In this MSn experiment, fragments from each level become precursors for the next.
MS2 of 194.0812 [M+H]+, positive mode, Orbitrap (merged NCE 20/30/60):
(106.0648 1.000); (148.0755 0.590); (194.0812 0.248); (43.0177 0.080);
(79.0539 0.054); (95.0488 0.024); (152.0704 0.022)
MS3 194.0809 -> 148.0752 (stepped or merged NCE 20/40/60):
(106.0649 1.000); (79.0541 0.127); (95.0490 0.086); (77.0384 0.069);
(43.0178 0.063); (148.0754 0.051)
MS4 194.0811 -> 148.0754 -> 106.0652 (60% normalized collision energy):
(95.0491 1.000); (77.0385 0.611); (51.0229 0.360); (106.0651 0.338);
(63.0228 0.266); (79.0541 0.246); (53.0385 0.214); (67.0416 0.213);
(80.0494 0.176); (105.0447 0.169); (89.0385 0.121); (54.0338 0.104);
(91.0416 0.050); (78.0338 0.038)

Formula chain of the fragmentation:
C10H12NO3+ -(CH2O2)-> C9H10NO+ -(C2H2O)-> C7H8N+
Question: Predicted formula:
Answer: C10H11NO3
Question: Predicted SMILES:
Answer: CC(=O)Nc1ccc(CC(=O)O)cc1
Question: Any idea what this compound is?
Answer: actarit
